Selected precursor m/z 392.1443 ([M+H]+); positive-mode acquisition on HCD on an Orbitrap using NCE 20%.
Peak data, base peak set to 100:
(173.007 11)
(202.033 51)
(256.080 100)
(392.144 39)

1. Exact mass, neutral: 391.1366
2. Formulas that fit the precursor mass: C19H22FN3O3S (+1.1 ppm), C14H29Cl2FN3O2P (+3.0 ppm), C10H27FN7O2PS2 (-4.9 ppm); 61 CHNOPSFCl formulas within 5 ppm
3. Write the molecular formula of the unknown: C19H22FN3O3S
4. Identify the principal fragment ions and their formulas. 256.080 C12H15FNO2S+; 202.033 C8H9FNO2S+; 173.007 C7H6FO2S+
5. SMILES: Cc1cc(F)ccc1S(=O)(=O)N1CCC(COc2ccc(C3CC3)nn2)C1
